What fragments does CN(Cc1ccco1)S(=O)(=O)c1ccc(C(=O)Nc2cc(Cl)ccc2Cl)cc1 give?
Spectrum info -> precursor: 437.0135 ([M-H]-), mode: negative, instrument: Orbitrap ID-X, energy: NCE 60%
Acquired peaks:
ions <- data.frame(mass_to_charge = c(63.9619, 64.9697, 139.9934, 170.0278, 174.0227, 185.9517, 262.9912, 291.0104),
  h = c(4, 6, 13, 13, 8, 3, 100, 5),
  assignment = c("O2S-", "HO2S-", NA, "C7H8NO2S-", "C6H8NO3S-", "C7H2Cl2NO-", NA, NA))
